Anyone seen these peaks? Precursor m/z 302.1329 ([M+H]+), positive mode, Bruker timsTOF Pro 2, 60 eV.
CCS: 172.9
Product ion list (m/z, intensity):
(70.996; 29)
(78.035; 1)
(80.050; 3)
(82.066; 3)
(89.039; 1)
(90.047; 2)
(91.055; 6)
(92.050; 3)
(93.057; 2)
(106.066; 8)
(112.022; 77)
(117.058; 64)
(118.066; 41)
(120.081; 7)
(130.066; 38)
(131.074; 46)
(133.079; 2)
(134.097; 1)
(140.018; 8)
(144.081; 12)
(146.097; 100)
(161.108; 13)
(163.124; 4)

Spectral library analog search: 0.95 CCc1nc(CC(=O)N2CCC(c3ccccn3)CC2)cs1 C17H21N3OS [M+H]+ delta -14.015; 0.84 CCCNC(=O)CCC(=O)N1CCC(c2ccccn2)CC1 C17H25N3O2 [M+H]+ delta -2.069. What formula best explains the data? C16H19N3OS. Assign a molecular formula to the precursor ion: C16H20N3OS+. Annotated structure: Cc1nc(CC(=O)N2CCC(c3ccccn3)CC2)cs1.
